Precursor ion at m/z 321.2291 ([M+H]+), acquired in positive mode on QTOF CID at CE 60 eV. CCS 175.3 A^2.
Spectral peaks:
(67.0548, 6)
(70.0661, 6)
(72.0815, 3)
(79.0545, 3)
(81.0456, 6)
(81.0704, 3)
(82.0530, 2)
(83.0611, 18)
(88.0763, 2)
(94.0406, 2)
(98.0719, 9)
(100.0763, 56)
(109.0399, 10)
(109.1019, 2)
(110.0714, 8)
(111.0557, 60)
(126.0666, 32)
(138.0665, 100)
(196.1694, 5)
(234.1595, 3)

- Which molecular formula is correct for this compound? C17H28N4O2
- Structure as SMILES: Cn1ccnc(NCC2(CN3CCOCC3)CCCCC2)c1=O
